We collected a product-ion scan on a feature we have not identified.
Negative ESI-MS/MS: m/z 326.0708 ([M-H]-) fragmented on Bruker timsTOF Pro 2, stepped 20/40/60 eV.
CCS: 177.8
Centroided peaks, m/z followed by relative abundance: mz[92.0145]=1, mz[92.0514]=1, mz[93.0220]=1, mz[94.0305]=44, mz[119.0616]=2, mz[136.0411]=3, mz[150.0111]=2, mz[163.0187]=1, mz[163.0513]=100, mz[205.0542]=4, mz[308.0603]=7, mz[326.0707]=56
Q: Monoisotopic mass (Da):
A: 327.0775
Q: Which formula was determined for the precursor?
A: C17H13ClN3O2-
Q: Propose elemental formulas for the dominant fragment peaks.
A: 308.0603 C17H11ClN3O-; 205.0542 C11H10ClN2-; 163.0513 C8H7N2O2-; 136.0411 C7H6NO2-; 94.0305 C5H4NO-
Q: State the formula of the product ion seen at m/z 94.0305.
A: C5H4NO-
Q: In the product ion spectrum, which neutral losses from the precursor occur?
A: H2O (water) to 308.0603
Q: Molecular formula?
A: C17H14ClN3O2
Q: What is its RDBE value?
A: 12
Q: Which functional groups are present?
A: amide; phenol; benzene ring; pyridine; indole; aryl chloride
Q: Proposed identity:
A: 3-{7-chloro-1H,2H,3H,4H-pyrazino[1,2-a]indole-2-carbonyl}pyridin-2-ol
Q: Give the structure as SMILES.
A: O=C(c1cccnc1O)N1CCn2c(cc3ccc(Cl)cc32)C1
